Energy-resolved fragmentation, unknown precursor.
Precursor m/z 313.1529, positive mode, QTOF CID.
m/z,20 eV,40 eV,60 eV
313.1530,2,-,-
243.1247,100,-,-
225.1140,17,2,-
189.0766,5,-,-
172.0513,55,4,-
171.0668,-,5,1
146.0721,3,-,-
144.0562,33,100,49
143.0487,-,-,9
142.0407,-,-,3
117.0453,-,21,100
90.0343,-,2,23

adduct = [M+H]+
fragments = 243.1247 C13H15N4O+, 225.1140 C13H13N4+, 172.0513 C9H6N3O+, 144.0562 C8H6N3+, 90.0343 C6H4N+
formula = C14H16N8O
name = 6-(1H-pyrazol-1-yl)-N-[1-(1H-1,2,3,4-tetrazol-5-yl)butyl]pyridine-2-carboxamide
smiles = CCCC(NC(=O)c1cccc(-n2cccn2)n1)c1nnn[nH]1
